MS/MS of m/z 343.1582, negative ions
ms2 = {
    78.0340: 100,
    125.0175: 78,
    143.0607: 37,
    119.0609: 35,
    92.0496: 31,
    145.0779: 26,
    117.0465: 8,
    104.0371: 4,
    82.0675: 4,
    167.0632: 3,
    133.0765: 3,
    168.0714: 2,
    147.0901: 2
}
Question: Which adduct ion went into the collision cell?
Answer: [M-H]-
Question: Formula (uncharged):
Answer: C18H24N4OS
Question: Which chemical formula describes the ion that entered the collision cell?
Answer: C18H23N4OS-
Question: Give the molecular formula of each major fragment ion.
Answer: 143.0607 C9H7N2-; 125.0175 C5H5N2S-; 119.0609 C7H7N2-; 92.0496 C6H6N-; 78.0340 C5H4N-
Question: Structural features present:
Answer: urea, pyridine, pyrrolidine, thiazole
Question: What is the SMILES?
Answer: Cc1nc(CC(C)C)c(NC(=O)N2CCCC2c2ccncc2)s1
Question: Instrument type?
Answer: Bruker timsTOF Pro 2
Question: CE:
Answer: 60 eV
Question: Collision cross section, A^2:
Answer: 187.1
